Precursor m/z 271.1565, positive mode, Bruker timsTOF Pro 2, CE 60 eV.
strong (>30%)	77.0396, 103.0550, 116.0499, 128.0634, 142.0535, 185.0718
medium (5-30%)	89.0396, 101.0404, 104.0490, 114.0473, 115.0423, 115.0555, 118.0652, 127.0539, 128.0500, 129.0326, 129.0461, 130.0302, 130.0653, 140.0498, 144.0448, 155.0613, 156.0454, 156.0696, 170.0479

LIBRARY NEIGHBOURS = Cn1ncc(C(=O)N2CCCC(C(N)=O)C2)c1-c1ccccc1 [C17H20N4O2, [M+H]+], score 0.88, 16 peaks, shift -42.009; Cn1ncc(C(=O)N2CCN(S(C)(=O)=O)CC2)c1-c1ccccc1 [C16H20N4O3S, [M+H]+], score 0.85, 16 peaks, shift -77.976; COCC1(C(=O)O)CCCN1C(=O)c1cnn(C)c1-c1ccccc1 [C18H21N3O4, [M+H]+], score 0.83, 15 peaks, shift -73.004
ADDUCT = [M+H]+
FORMULA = C15H18N4O
FRAGMENTS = 185.0718 C11H9N2O+; 156.0696 C10H8N2+; 156.0454 C10H6NO+; 155.0613 C10H7N2+; 142.0535 C9H6N2+; 140.0498 C10H6N+; 128.0500 C9H6N+; 77.0396 C6H5+
GROUPS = amide; secondary amine; benzene ring; piperazine; pyrazole
NAME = 1-(1-methyl-5-phenyl-1H-pyrazole-4-carbonyl)piperazine
SMILES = C1CNCCN1C(=O)c1cnn(C)c1-c1ccccc1
